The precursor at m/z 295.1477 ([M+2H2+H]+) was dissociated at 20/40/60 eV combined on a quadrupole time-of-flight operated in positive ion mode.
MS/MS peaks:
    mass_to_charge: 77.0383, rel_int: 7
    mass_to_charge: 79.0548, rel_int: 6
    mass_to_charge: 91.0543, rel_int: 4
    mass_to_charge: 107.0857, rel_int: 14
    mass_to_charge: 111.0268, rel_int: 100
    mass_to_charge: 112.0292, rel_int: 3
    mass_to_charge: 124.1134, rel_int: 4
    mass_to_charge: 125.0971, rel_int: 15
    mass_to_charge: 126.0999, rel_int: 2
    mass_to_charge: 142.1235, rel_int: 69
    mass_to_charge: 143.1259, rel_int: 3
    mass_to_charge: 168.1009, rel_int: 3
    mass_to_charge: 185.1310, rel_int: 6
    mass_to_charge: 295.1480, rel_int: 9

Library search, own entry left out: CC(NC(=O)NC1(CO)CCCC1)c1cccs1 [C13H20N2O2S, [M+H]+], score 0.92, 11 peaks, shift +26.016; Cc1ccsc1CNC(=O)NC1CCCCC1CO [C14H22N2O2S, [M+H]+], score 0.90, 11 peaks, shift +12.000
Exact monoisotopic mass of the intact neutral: 290.1089
Elemental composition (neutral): C15H18N2O2S
Main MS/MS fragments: 111.0268 C6H7S+, 79.0548 C6H7+, 77.0383 C6H5+
Proposed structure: O=C(NCC1(O)CCSCC1)c1cc2ccccc2[nH]1
